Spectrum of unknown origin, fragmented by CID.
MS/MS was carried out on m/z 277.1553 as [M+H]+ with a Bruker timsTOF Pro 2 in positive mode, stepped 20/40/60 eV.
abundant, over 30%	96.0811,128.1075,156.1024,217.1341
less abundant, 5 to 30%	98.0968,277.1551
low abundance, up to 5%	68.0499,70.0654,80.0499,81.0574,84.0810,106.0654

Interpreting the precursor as [M+H]+ gives M = 277.1553 - 1.0073, i.e. 276.1480 Da.
With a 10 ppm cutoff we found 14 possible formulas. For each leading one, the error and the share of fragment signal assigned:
C15H20N2O3 +2.3 ppm, 100%
C9H21N6O2P +6.0 ppm, 100%
C8H17FN8O2 +7.9 ppm, 100%
Candidate C15H20N2O3 preferred (+2.3 ppm, RDBE 7); candidates such as C9H21N6O2P achieve the same coverage only with more heteroatom kinds.
Fragment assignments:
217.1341 C13H17N2O+, loss of C2H4O2
156.1024 C8H14NO2+, loss of C7H7NO
128.1075 C7H14NO+, loss of C8H7NO2
106.0654 C7H8N+, loss of C8H13NO3
98.0968 C6H12N+, loss of C9H9NO3
96.0811 C6H10N+, loss of C9H11NO3
Substructures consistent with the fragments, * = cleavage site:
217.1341 *C1CCCCN1CC(=O)Nc1ccccc1
156.1024 *CN1CCCCC1C(=O)OC
98.0968 *CN1CCCCC1*
96.0811 *CN1CCCCC1*
Pretty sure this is methyl (2R)-1-[(phenylcarbamoyl)methyl]piperidine-2-carboxylate, C15H20N2O3, SMILES COC(=O)C1CCCCN1CC(=O)Nc1ccccc1.
